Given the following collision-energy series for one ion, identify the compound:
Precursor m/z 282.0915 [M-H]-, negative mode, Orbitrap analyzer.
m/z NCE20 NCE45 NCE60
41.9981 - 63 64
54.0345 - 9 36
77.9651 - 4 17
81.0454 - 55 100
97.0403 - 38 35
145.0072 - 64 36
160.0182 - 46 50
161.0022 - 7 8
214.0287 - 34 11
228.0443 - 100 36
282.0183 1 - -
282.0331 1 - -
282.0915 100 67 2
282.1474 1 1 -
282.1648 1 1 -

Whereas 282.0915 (C12H16N3O3S-) is the most intense fragment under gentle conditions, 81.0454 (C4H5N2-) prevails under harsh ones.
Question: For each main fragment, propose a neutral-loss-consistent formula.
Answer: 228.0443 C8H10N3O3S-, 214.0287 C7H8N3O3S-, 160.0182 C4H6N3O2S-, 145.0072 C4H5N2O2S-, 81.0454 C4H5N2-, 77.9651 NO2S-, 54.0345 C3H4N-, 41.9981 CNO-
Question: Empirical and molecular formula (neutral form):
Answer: C12H17N3O3S
Question: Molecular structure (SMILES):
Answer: CC1CC=CCC1C(=O)NS(=O)(=O)c1ccnn1C
